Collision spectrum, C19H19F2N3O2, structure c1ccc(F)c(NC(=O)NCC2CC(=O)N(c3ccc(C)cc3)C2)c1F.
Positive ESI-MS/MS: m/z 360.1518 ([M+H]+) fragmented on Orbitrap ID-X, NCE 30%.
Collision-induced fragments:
96.044 51
98.059 25
130.046 267
186.091 23
188.107 31
205.133 85
231.113 999
